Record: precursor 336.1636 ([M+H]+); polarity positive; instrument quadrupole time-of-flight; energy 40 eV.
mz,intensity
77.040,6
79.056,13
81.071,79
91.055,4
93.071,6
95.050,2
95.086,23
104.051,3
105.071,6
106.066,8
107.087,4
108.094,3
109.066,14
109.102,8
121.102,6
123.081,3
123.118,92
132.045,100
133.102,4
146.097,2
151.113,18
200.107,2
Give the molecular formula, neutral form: C18H25NO3S. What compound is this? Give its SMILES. CC(C)=CC1C(C(=O)Nc2ccccc2CS(C)(=O)=O)C1(C)C.
